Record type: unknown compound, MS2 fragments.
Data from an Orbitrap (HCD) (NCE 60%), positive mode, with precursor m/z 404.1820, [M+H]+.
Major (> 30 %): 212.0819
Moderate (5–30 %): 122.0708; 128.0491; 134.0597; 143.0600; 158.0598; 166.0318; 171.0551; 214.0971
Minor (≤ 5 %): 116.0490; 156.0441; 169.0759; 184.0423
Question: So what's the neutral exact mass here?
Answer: 403.1757
Question: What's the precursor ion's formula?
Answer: C21H22N7O2+
Question: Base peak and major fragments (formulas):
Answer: 214.0971 C12H12N3O+, 212.0819 C12H10N3O+, 171.0551 C10H7N2O+, 158.0598 C10H8NO+, 143.0600 C9H7N2+, 128.0491 C9H6N+, 122.0708 C6H8N3+
Question: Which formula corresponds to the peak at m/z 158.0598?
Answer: C10H8NO+
Question: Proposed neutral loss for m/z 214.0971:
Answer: C9H10N4O
Question: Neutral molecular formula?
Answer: C21H21N7O2
Question: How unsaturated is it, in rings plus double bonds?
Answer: 15
Question: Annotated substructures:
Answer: amide, aniline nitrogen, benzene ring, indole, piperazine, pyrimidine
Question: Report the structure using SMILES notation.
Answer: Cc1nnc(-c2ccc3ccn(CC(=O)N4CCN(c5ncccn5)CC4)c3c2)o1
Question: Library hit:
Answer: 2-[6-(5-METHYL-1,3,4-OXADIAZOL-2-YL)-1H-INDOL-1-YL]-1-[4-(PYRIMIDIN-2-YL)PIPERAZIN-1-YL]ETHAN-1-ONE
